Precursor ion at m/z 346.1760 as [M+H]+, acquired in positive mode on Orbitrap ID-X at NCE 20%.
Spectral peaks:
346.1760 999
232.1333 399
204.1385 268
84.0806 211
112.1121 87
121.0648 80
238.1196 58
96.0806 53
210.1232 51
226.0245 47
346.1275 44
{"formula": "C18H23N3O4", "smiles": "Cc1cccc(OCC(=O)N2CCCC(OCc3nc(C)no3)C2)c1", "name": "1-{3-[(3-METHYL-1,2,4-OXADIAZOL-5-YL)METHOXY]PIPERIDIN-1-YL}-2-(3-METHYLPHENOXY)ETHAN-1-ONE"}
